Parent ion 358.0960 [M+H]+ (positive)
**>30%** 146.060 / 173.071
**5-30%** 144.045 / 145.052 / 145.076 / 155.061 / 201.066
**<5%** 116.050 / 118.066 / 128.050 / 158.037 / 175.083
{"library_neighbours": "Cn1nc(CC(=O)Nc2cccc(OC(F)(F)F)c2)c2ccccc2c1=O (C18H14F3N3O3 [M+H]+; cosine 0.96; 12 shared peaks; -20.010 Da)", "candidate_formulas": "C14H17FN3O5P (-0.7 ppm), C10H18Cl2FN7O2 (+1.2 ppm), C18H16ClN3O3 (+2.0 ppm), C15H17ClF5NO (-8.8 ppm); 102 CHNOPSFCl formulas within 10 ppm", "formula": "C18H16ClN3O3", "fragments": "201.066 C11H9N2O2+, 173.071 C10H9N2O+, 155.061 C10H7N2+, 146.060 C9H8NO+, 145.076 C9H9N2+, 144.045 C9H6NO+, 118.066 C8H8N+, 116.050 C8H6N+", "smiles": "COc1ccc(NC(=O)Cc2nn(C)c(=O)c3ccccc23)cc1Cl", "instrument": "Bruker timsTOF Pro 2", "collision_energy": "40 eV", "ccs": "184.7"}
